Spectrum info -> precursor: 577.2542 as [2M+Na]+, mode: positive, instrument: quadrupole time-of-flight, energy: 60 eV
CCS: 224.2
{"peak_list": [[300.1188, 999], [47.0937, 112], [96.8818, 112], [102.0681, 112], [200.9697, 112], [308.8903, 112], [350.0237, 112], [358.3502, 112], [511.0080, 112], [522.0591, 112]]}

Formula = C15H19NO4
Fragments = 300.1188 C15H19NNaO4+, 102.0681 C5H10O2+
Smiles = COCc1ccccc1C(=O)N1CCCC(C(=O)O)C1
